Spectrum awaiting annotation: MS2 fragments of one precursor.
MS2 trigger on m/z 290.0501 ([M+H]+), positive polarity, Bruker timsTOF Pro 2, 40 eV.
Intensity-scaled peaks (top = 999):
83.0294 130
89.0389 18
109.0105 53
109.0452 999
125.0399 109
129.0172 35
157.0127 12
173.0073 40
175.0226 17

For [M+H]+ the neutral molecule weighs 290.0501 - 1.0073 = 289.0428.
Tolerance 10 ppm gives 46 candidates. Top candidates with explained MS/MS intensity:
C12H8FN5OS -1.9 ppm, 100%
C11H12FNO5S +2.8 ppm, 100%
C9H9F2N5O2S -5.8 ppm, 100%
C10H13FN3O2PS -7.6 ppm, 100%
C11H13ClFN3OS -8.2 ppm, 100%
Tied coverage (C11H12FNO5S / C12H8FN5OS). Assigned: C11H12FNO5S | +2.8 ppm | RDBE 6
Candidate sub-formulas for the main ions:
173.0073 C7H6FO2S+, loss of C4H7NO3
129.0172 C6H6FS+, loss of C5H7NO5
109.0452 C7H6F+, loss of C4H7NO5S; fluorobenzyl
109.0105 C6H5S+, loss of C5H8FNO5
These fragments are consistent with 1-(2-fluoro-6-methylbenzenesulfonyl)-3-hydroxyazetidine-3-carboxylic acid, C11H12FNO5S (O=C(O)C1(O)CN(S(=O)(=O)c2c(C)cccc2F)C1).
Other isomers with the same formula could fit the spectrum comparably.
